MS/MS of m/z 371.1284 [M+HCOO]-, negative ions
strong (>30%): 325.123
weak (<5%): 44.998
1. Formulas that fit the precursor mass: C15H22N2O4S (+0.5 ppm), C13H24F2N2OS2 (+1.2 ppm), C10H20ClF5N4 (+1.6 ppm), C12H23FN2O5S (-3.0 ppm), C17H24Cl2N2 (-4.5 ppm); 28 CHNOPSFCl formulas within 5 ppm
2. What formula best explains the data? C15H22N2O4S
3. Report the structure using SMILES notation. Cc1cc(C(=O)NC2CCCOCC2)cc(S(N)(=O)=O)c1C
4. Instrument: Orbitrap ID-X
5. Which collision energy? NCE 20%
